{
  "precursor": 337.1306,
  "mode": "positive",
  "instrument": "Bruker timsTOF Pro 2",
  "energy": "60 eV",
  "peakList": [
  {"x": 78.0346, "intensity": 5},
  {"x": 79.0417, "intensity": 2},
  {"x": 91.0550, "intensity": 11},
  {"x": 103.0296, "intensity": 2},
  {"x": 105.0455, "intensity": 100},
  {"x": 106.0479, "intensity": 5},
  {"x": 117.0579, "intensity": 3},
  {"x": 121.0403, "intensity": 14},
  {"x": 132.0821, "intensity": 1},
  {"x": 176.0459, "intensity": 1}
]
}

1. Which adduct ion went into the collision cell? [M+H]+
2. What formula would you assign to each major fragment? 117.0579 C8H7N+, 91.0550 C7H7+, 78.0346 C5H4N+
3. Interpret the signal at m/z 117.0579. C8H7N+
4. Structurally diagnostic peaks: 91.0550 = benzyl/tropylium
5. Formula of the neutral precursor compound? C18H16N4O3
6. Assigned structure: CN1C(=O)COC(c2nc(-c3ccncc3)no2)C1c1ccccc1
